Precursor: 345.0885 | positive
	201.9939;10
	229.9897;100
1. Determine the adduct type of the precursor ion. [M+H]+
2. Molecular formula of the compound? C15H15F3N2O2S
3. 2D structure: CC1CC(O)CCN1C(=O)c1cccc2sc(C(F)(F)F)nc12
4. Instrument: Bruker timsTOF Pro 2
5. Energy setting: 40 eV
6. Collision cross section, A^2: 171.3
